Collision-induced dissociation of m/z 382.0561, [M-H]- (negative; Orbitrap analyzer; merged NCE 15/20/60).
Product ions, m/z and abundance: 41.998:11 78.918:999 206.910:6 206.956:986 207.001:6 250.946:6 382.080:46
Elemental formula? C19H18BrN3O. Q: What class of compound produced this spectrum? Pyridines and derivatives / Halopyridines. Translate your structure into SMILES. C(=C(C#N)C(=O)NC(CCC)c1ccccc1)c1cccc(Br)n1.
